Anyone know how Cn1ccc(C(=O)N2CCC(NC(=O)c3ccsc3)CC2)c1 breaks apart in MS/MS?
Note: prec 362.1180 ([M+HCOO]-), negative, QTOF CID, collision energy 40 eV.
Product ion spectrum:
++ (5 to 30%): 232.106, 316.110 [C16H18N3O2S-], 317.119 [C16H19N3O2S-]. +++ (over 30%): 82.995 [C4H3S-].
Ion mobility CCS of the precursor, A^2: 198.6
